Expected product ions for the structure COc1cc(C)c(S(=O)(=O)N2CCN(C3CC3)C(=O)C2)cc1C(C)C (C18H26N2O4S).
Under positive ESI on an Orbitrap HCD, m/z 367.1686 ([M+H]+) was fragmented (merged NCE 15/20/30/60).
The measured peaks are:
70.065 (57), 91.054 (307), 105.069 (392), 111.091 (58), 116.062 (84), 121.064 (52), 129.069 (61), 131.085 (368), 133.064 (87), 133.101 (258), 135.080 (66), 148.088 (217), 163.111 (190), 175.054 (79), 179.106 (74), 181.122 (82), 211.079 (58), 227.074 (381), 339.173 (999), 367.168 (198)
